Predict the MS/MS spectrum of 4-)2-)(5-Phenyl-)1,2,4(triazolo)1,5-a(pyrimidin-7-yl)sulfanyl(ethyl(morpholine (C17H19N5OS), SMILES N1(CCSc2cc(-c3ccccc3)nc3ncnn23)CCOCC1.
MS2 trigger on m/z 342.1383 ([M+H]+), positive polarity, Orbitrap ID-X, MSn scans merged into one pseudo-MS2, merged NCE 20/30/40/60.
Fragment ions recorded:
peak_mz, Intensity, annotation
41.039, 0.024, C3H5+
42.034, 0.206, C2H4N+
55.042, 0.025, C3H5N+
70.065, 0.232, C4H8N+
84.081, 0.048, C5H10N+
84.985, 0.030, 
114.091, 1.000, C6H12NO+
115.054, 0.085, 
128.049, 0.049, 
145.011, 0.036, 
171.066, 0.161, 
172.021, 0.090, 
187.032, 0.047, 
197.082, 0.029, C11H9N4+
255.070, 0.541, C13H11N4S+
342.138, 0.429, C17H20N5OS+
